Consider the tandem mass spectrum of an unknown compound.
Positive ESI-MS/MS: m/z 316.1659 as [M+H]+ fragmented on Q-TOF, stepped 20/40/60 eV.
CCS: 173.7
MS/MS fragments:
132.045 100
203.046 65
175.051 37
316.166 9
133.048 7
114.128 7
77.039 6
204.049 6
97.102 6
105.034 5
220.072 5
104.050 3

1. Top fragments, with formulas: 203.046 C10H7N2O3+, 175.051 C9H7N2O2+, 114.128 C7H16N+
2. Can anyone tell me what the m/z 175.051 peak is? C9H7N2O2+
3. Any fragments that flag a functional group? 77.039 = phenyl
4. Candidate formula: C17H21N3O3
5. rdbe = 9
6. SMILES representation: CC(C)(CNC(=O)Cn1c(=O)[nH]c(=O)c2ccccc21)C1CC1
